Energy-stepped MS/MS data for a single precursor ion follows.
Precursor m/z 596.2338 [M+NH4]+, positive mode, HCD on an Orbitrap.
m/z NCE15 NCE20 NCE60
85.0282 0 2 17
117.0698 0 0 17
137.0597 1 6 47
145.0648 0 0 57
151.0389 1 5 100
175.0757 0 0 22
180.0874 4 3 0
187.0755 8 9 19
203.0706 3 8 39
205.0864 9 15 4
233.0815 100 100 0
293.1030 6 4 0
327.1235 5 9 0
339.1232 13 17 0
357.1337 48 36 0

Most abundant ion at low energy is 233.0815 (C13H13O4+); at high energy it is 151.0389 (C8H7O3+).
{"fragments": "357.1337 C20H21O6+, 339.1232 C20H19O5+, 233.0815 C13H13O4+, 205.0864 C12H13O3+, 203.0706 C12H11O3+, 187.0755 C12H11O2+, 175.0757 C11H11O2+, 151.0389 C8H7O3+", "formula": "C28H34O13", "np_class": "Shikimates and Phenylpropanoids; Lignans", "smiles": "OC1C(CO)OC(Oc2ccc(C3OCC4C(c5ccc(O)c(OC)c5)OCC34OC(C)=O)cc2OC)C(O)C1O", "name": "8-Hydroxypinoresinol-acetat"}
